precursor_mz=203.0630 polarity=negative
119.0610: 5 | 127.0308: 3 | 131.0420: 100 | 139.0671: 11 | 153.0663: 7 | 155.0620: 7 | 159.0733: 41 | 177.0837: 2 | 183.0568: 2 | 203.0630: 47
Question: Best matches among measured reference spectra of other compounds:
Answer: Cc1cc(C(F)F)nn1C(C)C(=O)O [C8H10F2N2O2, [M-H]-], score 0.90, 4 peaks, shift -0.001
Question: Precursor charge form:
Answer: [M-H]-
Question: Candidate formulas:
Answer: C13H13Cl (-1.5 ppm), C11H9FN2O (+1.9 ppm), C8H10F2N2O2 (-3.7 ppm)
Question: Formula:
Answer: C8H10F2N2O2
Question: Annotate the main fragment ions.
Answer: 159.0733 C7H9F2N2-; 139.0671 C7H8FN2-; 131.0420 C5H5F2N2-
Question: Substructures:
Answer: carboxylic acid, pyrazole
Question: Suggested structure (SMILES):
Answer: CCn1nc(C)c(C(=O)O)c1C(F)F
Question: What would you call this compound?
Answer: 5-(difluoromethyl)-1-ethyl-3-methyl-1H-pyrazole-4-carboxylic acid
Question: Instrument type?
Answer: Orbitrap ID-X
Question: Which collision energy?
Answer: NCE 15
